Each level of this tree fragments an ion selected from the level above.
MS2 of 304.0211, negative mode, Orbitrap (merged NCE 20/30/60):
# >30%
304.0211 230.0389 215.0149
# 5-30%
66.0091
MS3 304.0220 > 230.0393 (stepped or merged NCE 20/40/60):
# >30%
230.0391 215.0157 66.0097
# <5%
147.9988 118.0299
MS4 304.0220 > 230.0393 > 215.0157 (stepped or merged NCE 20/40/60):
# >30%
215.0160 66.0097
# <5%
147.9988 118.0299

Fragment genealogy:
C13H10N3O2S2- -(C2H2OS)-> C11H8N3OS- -(CH3)-> C10H5N3OS-
Precursor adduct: [M-H]-
Elemental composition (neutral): C13H11N3O2S2
Write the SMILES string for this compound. COc1ccc(-c2csc(N3C(=O)CNC3=S)n2)cc1
